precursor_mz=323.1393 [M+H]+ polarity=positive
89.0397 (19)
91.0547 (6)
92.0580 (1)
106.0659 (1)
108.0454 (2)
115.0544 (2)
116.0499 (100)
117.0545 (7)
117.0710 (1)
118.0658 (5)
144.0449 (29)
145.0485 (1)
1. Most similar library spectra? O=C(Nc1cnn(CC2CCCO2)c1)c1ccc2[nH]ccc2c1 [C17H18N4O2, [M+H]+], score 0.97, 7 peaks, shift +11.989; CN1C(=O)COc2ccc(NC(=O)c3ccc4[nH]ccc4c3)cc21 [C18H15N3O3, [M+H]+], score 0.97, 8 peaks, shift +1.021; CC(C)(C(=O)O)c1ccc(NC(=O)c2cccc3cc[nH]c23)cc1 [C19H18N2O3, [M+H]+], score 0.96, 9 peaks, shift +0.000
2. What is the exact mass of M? 322.1317
3. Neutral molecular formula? C19H18N2O3
4. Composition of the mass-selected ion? C19H19N2O3+
5. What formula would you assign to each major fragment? 144.0449 C9H6NO+; 118.0658 C8H8N+; 116.0499 C8H6N+
6. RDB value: 12
7. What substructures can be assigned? carboxylic acid, amide, benzene ring, indole
8. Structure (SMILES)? CC(C)(C(=O)O)c1ccc(NC(=O)c2ccc3[nH]ccc3c2)cc1
9. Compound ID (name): 2-[4-(1H-indole-5-amido)phenyl]-2-methylpropanoic acid
10. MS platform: Bruker timsTOF Pro 2
11. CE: 60 eV
12. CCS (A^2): 185.9
